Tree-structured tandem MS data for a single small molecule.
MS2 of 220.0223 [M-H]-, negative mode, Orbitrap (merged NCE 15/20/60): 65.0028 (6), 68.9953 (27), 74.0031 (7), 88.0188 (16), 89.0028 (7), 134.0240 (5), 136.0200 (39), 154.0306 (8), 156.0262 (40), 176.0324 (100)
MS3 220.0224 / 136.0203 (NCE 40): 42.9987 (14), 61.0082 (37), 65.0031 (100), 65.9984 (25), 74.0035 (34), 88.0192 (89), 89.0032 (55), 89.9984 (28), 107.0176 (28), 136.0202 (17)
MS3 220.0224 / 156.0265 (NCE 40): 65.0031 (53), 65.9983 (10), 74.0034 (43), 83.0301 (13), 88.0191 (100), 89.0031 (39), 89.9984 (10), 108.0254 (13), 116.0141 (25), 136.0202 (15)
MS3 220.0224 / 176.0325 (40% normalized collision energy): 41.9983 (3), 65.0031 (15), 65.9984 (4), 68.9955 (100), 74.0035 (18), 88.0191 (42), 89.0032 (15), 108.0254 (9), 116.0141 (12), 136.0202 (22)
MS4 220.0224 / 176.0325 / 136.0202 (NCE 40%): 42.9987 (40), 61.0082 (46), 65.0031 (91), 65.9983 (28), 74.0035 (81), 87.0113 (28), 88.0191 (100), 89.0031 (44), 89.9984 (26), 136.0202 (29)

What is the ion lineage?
C8H5F3NO3-, minus CH2F2O2 gives C7H3FNO-
C8H5F3NO3-, minus CHFO2 gives C7H4F2NO-
C8H5F3NO3-, minus CO2 gives C7H5F3NO-, minus F2H2 gives C7H3FNO-
Q: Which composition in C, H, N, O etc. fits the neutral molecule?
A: C8H6F3NO3
Q: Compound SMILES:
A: O=C(O)c1cccn(CC(F)(F)F)c1=O
